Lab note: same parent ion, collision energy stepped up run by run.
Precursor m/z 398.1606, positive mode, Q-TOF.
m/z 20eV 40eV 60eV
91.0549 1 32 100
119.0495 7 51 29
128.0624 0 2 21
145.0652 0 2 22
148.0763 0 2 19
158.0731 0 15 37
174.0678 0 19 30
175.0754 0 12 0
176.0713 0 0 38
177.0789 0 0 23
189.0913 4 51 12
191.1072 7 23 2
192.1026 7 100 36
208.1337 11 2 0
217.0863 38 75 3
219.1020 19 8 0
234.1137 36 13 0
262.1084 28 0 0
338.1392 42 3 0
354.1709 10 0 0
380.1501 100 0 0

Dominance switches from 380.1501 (C22H22NO5+) to 91.0549 (C7H7+) across the collision energy range.
Q: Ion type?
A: [M+H]+
Q: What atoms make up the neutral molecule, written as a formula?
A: C22H23NO6
Q: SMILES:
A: COc1cc2c(cc1OC)C(CC(=O)O)N(C(=O)C1Cc3ccccc3O1)CC2
